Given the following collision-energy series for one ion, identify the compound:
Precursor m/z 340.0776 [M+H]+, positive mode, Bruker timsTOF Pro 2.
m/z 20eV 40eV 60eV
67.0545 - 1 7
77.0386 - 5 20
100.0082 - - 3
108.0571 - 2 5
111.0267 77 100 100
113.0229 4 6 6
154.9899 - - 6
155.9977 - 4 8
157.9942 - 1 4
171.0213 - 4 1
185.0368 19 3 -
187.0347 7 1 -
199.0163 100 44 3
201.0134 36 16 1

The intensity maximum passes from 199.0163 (C9H8ClO3+) at low energy to 111.0267 (C6H7S+) at high energy.
Which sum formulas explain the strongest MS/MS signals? 199.0163 C9H8ClO3+; 111.0267 C6H7S+; 77.0386 C6H5+. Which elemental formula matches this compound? C16H18ClNO3S. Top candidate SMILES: COc1cc(C(=O)N(C)Cc2sccc2C)cc(Cl)c1OC.
